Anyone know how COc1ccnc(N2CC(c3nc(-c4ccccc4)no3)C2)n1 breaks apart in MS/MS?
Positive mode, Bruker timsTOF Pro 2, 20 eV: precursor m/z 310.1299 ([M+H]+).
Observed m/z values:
[138.0666] 100 C6H8N3O+ | [164.0820] 3 C8H10N3O+ | [173.0710] 6 C10H9N2O+ | [192.0769] 9 | [310.1304] 62 C16H16N5O2+
